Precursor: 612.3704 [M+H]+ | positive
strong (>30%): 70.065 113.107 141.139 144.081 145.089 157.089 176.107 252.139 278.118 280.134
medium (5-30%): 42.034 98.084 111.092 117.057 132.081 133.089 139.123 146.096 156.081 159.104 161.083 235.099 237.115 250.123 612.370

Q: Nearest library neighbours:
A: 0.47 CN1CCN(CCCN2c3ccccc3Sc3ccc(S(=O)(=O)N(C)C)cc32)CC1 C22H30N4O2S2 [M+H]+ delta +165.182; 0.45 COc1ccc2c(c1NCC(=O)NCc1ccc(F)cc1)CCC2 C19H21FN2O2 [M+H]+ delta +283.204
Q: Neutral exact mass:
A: 611.3636
Q: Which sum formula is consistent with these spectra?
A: C37H46FN5O2
Q: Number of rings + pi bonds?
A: 17
Q: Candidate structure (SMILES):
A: Cc1c(C)n(CCCN2CCN(C)CC2)c2ccc(Oc3cccc(C(=O)N4CCN(CCc5ccc(F)cc5)CC4)c3)cc12
Q: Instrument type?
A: Orbitrap ID-X, MSn scans merged into one pseudo-MS2
Q: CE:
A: stepped or merged NCE 20/40/45/60
